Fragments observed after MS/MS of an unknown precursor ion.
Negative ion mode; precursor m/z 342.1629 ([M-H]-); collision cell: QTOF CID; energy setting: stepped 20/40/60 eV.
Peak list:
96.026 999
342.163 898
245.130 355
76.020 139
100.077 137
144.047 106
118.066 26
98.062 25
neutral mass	343.1696
precursor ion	C19H21FN3O2-
formula	C19H22FN3O2
groups	amide; alcohol; tertiary amine; benzene ring; pyridine; piperidine; aryl fluoride
smiles	C(CN1CCC(O)CC1)c1ccc(NC(=O)c2ccncc2F)cc1
name	3-fluoro-N-{4-[2-(4-hydroxypiperidin-1-yl)ethyl]phenyl}pyridine-4-carboxamide
